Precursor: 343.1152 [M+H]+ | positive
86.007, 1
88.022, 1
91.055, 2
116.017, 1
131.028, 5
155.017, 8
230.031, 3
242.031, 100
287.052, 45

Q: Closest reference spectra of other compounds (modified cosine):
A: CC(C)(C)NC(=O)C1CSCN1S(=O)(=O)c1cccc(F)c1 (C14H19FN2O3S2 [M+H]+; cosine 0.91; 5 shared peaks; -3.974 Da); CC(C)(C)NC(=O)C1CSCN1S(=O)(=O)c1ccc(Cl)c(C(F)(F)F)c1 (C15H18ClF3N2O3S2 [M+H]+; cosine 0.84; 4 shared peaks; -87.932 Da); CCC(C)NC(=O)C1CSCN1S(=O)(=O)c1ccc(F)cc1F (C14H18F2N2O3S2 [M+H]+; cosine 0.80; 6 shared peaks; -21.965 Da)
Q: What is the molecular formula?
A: C15H22N2O3S2
Q: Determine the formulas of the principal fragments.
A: 287.052 C11H15N2O3S2+; 242.031 C10H12NO2S2+; 155.017 C7H7O2S+
Q: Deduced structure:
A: Cc1cccc(S(=O)(=O)N2CSCC2C(=O)NC(C)(C)C)c1
Q: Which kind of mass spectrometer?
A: Bruker timsTOF Pro 2
Q: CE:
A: 20 eV
Q: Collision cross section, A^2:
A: 177.3
